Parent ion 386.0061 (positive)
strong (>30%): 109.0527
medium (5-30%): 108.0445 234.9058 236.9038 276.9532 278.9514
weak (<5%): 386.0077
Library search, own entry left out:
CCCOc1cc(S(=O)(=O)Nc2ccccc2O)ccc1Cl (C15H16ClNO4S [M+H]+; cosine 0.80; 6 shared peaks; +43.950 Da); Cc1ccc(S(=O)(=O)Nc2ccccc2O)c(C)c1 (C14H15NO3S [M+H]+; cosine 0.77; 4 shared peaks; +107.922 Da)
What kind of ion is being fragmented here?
[M+H]+
Determine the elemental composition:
C15H16BrNO4S
Best-matching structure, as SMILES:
CCCOc1cc(S(=O)(=O)Nc2ccccc2O)ccc1Br
Can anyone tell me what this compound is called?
4-bromo-N-(2-hydroxyphenyl)-3-propoxybenzene-1-sulfonamide
Instrument:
Bruker timsTOF Pro 2
Collision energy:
20 eV
CCS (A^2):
184.7
